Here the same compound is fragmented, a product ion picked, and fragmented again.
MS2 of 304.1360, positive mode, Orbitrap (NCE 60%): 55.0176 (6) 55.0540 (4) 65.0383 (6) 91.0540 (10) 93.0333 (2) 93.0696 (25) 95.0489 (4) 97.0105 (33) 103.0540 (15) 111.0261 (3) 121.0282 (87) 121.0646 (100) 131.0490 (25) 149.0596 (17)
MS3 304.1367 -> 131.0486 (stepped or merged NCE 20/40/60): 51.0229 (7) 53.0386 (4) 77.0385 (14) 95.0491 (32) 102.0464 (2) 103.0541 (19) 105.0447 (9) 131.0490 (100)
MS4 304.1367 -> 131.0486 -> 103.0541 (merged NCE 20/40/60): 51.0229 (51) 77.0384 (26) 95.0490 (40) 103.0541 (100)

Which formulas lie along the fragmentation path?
C17H22NO2S+ -(C8H15NOS)-> C9H7O+ -(CO)-> C8H7+
What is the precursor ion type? [M+H]+. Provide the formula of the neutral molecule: C17H21NO2S. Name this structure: 2-ethoxy-N-[2-methyl-2-(thiophen-3-yl)propyl]benzamide. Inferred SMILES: CCOc1ccccc1C(=O)NCC(C)(C)c1ccsc1.
